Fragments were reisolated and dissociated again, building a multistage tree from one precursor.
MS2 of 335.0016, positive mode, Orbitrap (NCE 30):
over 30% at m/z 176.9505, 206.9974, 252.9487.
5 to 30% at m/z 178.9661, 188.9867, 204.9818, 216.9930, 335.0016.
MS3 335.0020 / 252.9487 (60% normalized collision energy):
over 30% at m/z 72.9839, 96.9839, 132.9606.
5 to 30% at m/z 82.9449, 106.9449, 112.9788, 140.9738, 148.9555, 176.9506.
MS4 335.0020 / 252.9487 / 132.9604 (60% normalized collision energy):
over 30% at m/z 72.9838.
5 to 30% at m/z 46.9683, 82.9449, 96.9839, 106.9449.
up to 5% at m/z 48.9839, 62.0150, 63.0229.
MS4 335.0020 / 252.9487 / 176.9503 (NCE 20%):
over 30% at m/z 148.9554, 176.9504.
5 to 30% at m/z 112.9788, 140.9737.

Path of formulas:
C12H13Cl2N2O3S+, minus C4H6N2 gives C8H7Cl2O3S+, minus C3H4O3S gives C5H3Cl2+
- What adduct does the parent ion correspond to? [M+H]+
- Formula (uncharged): C12H12Cl2N2O3S
- Report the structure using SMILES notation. CCOc1cc(Cl)c(S(=O)(=O)n2ccnc2C)cc1Cl
